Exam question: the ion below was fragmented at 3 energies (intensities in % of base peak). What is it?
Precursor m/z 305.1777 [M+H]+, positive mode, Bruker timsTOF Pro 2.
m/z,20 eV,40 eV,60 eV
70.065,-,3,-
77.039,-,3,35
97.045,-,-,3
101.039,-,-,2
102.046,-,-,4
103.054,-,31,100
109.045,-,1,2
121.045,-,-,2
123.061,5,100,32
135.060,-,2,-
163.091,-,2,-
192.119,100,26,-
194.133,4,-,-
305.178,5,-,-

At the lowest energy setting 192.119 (C12H15FN+) is the base peak; at the highest, 103.054 (C8H7+) is.
Fragment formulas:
192.119 C12H15FN+, 123.061 C8H8F+, 103.054 C8H7+, 77.039 C6H5+
Chemical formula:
C16H21FN4O
Write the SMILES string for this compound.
CN(C)c1noc(CN(CCc2cccc(F)c2)C2CC2)n1
